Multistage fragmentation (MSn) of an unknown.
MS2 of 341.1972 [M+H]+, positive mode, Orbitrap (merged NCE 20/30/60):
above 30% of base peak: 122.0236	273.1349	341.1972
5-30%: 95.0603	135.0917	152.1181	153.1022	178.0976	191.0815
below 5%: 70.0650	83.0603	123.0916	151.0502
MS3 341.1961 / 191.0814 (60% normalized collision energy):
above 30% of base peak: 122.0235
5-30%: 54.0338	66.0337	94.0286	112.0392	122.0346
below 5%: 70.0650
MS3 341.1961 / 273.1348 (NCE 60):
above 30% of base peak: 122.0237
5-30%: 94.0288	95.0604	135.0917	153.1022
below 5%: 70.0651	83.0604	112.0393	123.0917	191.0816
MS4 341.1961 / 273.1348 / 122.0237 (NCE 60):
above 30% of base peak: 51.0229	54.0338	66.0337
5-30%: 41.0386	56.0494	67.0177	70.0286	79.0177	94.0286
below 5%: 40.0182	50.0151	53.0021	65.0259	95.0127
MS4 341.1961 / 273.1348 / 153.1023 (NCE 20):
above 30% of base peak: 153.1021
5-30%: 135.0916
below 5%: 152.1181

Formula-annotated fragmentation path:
C19H25N4O2+, minus C9H14N2 gives C10H11N2O2+
C19H25N4O2+, minus C5H8 gives C14H17N4O2+, minus C8H13N3 gives C6H4NO2+
Candidate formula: C19H24N4O2. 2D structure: Cc1cnn(CC2CN(C(=O)c3ccc(OC4CCCC4)nc3)C2)c1.
